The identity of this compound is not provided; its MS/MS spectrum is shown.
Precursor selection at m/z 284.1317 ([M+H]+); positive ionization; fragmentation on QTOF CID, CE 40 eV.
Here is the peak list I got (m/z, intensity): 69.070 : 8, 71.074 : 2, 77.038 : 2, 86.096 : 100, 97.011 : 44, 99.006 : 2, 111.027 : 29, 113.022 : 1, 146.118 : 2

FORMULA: C14H21NO3S
SMILES: COC(=O)C(NC(=O)CCc1ccsc1)C(C)(C)C
